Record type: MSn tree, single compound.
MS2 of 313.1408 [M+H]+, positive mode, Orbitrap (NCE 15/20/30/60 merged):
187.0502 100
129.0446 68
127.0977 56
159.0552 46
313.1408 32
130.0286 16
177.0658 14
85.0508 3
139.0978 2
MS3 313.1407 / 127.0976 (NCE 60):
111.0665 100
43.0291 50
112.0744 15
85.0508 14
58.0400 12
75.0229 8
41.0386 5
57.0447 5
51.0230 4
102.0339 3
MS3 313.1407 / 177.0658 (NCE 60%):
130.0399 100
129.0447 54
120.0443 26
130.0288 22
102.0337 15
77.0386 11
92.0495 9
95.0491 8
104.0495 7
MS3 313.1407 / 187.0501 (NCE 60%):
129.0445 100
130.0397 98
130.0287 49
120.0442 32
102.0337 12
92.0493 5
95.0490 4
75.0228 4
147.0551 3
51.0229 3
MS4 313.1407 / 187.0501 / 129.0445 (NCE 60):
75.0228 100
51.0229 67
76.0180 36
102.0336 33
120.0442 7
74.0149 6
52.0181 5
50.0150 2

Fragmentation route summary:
C15H17N6O2+, minus C10H6N2O2 gives C5H11N4+
C15H17N6O2+, minus C5H10N4 gives C10H7N2O2+, minus C2H2O2 gives C8H5N2+
formula: C15H16N6O2
smiles: c1(C(C)C)nc(NC(=O)Cn2cnc3ccccc3c2=O)n[nH]1
